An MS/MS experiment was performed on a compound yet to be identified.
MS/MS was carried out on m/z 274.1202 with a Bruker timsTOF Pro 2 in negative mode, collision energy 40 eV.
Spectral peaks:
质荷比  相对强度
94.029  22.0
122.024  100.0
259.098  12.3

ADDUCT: [M-H]-
FORMULA: C14H17N3O3
SMILES: c1cc(OC)c(O)cc1NC(=O)CCc1cnn(C)c1
NAME: N-(3-hydroxy-4-methoxyphenyl)-3-(1-methyl-1H-pyrazol-4-yl)propanamide
